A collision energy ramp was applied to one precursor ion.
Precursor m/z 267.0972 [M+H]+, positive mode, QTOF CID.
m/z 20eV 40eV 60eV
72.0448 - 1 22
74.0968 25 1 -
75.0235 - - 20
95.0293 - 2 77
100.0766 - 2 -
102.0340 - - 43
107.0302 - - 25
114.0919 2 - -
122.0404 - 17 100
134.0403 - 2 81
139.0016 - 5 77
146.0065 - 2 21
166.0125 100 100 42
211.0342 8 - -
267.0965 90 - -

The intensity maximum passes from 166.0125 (C8H5FNS+) at low energy to 122.0404 (C7H5FN+) at high energy.
fragments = 166.0125 C8H5FNS+, 146.0065 C8H4NS+, 139.0016 C7H4FS+, 122.0404 C7H5FN+, 102.0340 C7H4N+, 95.0293 C6H4F+, 75.0235 C6H3+, 74.0968 C4H12N+
formula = C13H15FN2OS
smiles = CC(C)CNC(=O)CSc1ccc(C#N)cc1F
